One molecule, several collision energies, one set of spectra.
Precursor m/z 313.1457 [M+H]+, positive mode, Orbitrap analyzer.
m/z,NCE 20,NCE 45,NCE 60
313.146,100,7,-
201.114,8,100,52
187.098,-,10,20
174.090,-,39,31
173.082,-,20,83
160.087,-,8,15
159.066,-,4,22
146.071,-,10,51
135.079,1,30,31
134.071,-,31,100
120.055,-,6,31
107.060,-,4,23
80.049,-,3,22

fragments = 201.114 C11H13N4+; 187.098 C10H11N4+; 173.082 C9H9N4+; 160.087 C9H10N3+; 159.066 C8H7N4+; 146.071 C8H8N3+; 120.055 C6H6N3+
formula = C17H17FN4O
smiles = Fc1ccc(OCCNc2nccn3nc(C4CC4)cc23)cc1
name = 2-cyclopropyl-N-[2-(4-fluorophenoxy)ethyl]pyrazolo[1,5-a]pyrazin-4-amine
